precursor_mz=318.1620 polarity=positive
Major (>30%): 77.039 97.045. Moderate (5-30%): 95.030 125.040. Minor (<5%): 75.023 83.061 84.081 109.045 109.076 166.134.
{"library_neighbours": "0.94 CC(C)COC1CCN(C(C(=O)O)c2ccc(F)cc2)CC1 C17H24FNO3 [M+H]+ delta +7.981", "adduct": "[M+H]+", "formula": "C17H20FN3O2", "fragments": "125.040 C7H6FO+; 109.076 C6H9N2+; 109.045 C7H6F+; 97.045 C6H6F+; 95.030 C6H4F+; 84.081 C5H10N+", "smiles": "N1(C(C(=O)O)c2ccc(F)cc2)CCC(c2ccnn2C)CC1", "instrument": "Bruker timsTOF Pro 2", "collision_energy": "60 eV", "ccs": "179.3"}
